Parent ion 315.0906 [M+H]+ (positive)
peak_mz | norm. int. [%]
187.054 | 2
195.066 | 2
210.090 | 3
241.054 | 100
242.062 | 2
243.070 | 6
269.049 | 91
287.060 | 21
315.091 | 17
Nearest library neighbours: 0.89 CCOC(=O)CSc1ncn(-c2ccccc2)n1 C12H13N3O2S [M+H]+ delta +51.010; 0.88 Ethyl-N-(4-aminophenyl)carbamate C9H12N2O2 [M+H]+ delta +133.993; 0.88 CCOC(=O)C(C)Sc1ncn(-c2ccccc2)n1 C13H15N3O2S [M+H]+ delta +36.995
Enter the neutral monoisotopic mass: 314.0837
What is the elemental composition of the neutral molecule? C15H14N4O2S
Assigned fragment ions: 287.060 C13H11N4O2S+; 269.049 C13H9N4OS+; 241.054 C12H9N4S+
Functional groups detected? ester; thioether; benzene ring; pyrazole; pyrimidine
Identify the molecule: ethyl 2-({1-phenyl-1H-pyrazolo[3,4-d]pyrimidin-4-yl}sulfanyl)acetate
In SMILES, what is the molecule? CCOC(=O)CSc1ncnc2c1cnn2-c1ccccc1
MS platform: Orbitrap ID-X
Which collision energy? NCE 30
